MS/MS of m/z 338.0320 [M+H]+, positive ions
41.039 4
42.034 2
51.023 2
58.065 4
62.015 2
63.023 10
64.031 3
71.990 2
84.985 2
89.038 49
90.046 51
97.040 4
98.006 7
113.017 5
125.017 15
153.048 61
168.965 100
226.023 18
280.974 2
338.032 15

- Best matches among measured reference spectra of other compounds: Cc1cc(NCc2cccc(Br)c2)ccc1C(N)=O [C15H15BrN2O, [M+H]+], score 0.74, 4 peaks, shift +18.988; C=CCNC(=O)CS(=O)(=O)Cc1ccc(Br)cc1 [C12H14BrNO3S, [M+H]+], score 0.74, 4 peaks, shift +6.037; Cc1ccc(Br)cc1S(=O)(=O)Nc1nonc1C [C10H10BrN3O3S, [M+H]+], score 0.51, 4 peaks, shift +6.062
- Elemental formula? C14H16BrN3S
- Annotation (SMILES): Brc1ccc(CNCCCSc2ncccn2)cc1
- MS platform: Orbitrap ID-X, MSn scans merged into one pseudo-MS2
- Energy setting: merged NCE 20/30/40/60
